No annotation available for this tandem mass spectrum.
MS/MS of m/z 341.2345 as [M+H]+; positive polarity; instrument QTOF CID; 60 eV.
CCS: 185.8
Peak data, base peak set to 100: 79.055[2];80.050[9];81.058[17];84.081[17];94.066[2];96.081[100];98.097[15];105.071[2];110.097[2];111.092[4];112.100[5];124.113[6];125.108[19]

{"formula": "C20H28N4O", "smiles": "Cc1ccccc1Cc1nnc(CN2CC(N3CCCC3)CC2C)o1", "name": "5'-methyl-1'-({5-[(2-methylphenyl)methyl]-1,3,4-oxadiazol-2-yl}methyl)-1,3'-bipyrrolidine"}
